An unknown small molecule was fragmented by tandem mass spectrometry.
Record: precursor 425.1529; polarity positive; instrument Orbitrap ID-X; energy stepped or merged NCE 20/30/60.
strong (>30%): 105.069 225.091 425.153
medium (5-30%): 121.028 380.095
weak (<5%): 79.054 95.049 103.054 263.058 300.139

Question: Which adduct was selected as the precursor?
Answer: [M+H]+
Question: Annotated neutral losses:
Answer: C2H7N (dimethylamine or ethylamine) to 380.095
Question: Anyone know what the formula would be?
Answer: C23H24N2O4S
Question: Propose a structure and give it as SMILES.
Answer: CN(C)S(=O)(=O)c1ccc(NC(=O)c2ccc(OCCc3ccccc3)cc2)cc1
Question: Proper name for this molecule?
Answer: N-{4-[(dimethylamino)sulfonyl]phenyl}-4-(2-phenylethoxy)benzamide
